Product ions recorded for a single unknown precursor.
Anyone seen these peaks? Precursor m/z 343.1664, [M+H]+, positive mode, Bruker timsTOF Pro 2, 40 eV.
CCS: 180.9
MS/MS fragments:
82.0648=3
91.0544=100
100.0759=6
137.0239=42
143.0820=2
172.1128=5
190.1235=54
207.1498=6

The [M+H]+ assignment implies a neutral mass of 343.1664 - 1.0073 = 342.1591 Da.
10 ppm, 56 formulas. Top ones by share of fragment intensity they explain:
C16H23FN2O5 +0.1 ppm, 100%
C12H22N8O2S +1.4 ppm, 100%
C19H22N2O4 +3.4 ppm, 100%
C17H19FN6O -3.8 ppm, 100%
C14H23ClN6O2 +5.9 ppm, 100%
Tied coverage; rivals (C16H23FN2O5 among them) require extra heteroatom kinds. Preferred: C19H22N2O4, +3.4 ppm, RDBE 10.
Explained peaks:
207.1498 C12H19N2O+, loss of C7H4O3
190.1235 C12H16NO+, loss of C7H7NO3
137.0239 C7H5O3+, loss of C12H18N2O
100.0759 C5H10NO+, loss of C14H13NO3
91.0544 C7H7+, loss of C12H16N2O4; benzyl/tropylium
Give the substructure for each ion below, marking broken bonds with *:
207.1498 *NCC1CC(O)CN1Cc1ccccc1
190.1235 *CC1CC(O)CN1Cc1ccccc1
137.0239 *C(=O)c1ccc(O)cc1O
91.0544 *Cc1ccccc1
All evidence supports C19H22N2O4 with the connectivity O=C(NCC1CC(O)CN1Cc1ccccc1)c1ccc(O)cc1O.
Stereochemistry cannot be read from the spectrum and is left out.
